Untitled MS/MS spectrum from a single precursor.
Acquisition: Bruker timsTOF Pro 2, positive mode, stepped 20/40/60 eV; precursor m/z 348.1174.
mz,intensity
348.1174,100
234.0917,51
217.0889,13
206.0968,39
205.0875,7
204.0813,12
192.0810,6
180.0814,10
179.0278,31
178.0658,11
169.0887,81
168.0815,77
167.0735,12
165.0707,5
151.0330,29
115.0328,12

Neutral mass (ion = [M+H]+): 348.1174 - 1.0073 = 347.1101 Da.
Formula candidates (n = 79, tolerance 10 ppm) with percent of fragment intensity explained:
C17H18FN3O2S -0.7 ppm, 100%
C20H17N3OS +2.6 ppm, 100%
C10H15F2N9OS +3.7 ppm, 100%
Candidate C20H17N3OS preferred (+2.6 ppm, RDBE 14); candidates such as C17H18FN3O2S achieve the same coverage only with more heteroatom kinds.
Fragment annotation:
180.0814 C13H10N+, loss of C7H8N2OS
179.0278 C8H7N2OS+, loss of C12H11N
169.0887 C12H11N+, loss of C8H7N2OS
168.0815 C12H10N+, loss of C8H8N2OS
167.0735 C12H9N+, loss of C8H9N2OS
165.0707 C13H9+, loss of C7H9N3OS
151.0330 C7H7N2S+, loss of C13H11NO
Parts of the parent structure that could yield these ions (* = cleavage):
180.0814 *CNc1ccccc1-c1ccccc1
179.0278 *Cc1cc(=O)n2c(C)csc2n1
169.0887 *Nc1ccccc1-c1ccccc1
168.0815 *Nc1ccccc1-c1ccccc1
Matched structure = 7-[({[1,1'-biphenyl]-2-yl}amino)methyl]-3-methyl-5H-[1,3]thiazolo[3,2-a]pyrimidin-5-one, C20H17N3OS, Cc1csc2nc(CNc3ccccc3-c3ccccc3)cc(=O)n12
